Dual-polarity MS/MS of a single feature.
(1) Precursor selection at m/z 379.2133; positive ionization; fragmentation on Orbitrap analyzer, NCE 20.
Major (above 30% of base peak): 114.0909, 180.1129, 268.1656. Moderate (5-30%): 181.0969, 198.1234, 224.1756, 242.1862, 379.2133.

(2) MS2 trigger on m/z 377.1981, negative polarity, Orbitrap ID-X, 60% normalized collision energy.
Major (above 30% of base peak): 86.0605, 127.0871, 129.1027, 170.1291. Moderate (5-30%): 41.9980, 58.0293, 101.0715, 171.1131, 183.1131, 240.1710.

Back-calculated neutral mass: 378.2060 from 379.2133 as [M+H]+, 378.2054 from 377.1981 as [M-H]-.
Formula	C19H27FN4O3
Fragments	from the [M-H]- precursor, 170.1291 C8H16N3O-; 129.1027 C6H13N2O-; 127.0871 C6H11N2O-; 86.0605 C4H8NO-; 58.0293 C2H4NO-
Smiles	CC(C)C(=O)NCCNC(=O)C1CCCN(C(=O)Nc2ccccc2F)C1
